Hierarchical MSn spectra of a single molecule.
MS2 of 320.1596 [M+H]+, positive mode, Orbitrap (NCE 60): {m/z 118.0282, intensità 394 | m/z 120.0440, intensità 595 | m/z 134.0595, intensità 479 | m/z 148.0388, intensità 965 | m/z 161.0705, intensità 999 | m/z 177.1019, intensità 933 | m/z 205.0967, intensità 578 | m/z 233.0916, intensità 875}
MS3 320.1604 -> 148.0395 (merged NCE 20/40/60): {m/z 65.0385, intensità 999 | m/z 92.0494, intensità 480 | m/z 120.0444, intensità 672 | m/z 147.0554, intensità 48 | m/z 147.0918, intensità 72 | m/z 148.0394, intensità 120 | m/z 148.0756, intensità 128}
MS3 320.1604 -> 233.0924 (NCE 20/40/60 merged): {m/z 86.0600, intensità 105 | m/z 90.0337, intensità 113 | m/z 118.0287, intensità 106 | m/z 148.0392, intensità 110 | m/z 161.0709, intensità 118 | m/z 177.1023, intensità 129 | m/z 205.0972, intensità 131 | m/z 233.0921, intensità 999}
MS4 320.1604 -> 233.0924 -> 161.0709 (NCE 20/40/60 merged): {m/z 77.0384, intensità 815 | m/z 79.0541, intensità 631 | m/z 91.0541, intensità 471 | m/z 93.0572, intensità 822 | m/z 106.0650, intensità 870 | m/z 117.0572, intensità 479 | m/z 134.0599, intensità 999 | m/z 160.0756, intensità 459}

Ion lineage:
C16H22N3O4+ -(C8H16N2O2)-> C8H6NO2+
C16H22N3O4+ -(C4H9NO)-> C12H13N2O3+ -(C3H4O2)-> C9H9N2O+
1. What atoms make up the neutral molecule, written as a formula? C16H21N3O4
2. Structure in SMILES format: Nc1cc(C(=O)N2CCOCC2)cc(C(=O)N2CCOCC2)c1
